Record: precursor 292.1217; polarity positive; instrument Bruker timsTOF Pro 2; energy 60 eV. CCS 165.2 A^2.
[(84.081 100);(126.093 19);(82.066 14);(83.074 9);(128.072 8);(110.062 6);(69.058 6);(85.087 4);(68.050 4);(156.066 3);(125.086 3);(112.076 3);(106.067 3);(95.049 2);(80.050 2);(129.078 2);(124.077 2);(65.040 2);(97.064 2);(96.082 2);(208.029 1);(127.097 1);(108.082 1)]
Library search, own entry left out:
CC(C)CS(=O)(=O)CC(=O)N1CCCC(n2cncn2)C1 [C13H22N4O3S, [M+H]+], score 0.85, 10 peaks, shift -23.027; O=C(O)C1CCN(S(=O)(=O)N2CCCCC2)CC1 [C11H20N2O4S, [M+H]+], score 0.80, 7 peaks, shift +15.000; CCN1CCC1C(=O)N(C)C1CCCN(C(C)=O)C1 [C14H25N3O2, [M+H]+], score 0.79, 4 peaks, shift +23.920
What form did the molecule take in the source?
[M+H]+
Mass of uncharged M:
291.1140
Candidate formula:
C12H21NO5S
Deduce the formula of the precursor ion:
C12H22NO5S+
Which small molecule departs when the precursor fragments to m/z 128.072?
C6H12O3S
Present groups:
carboxylic acid; amide; sulfone; pyrrolidine
Record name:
3-methyl-1-[2-(2-methylpropanesulfonyl)acetyl]pyrrolidine-3-carboxylic acid
Structure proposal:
CC(C)CS(=O)(=O)CC(=O)N1CCC(C)(C(=O)O)C1
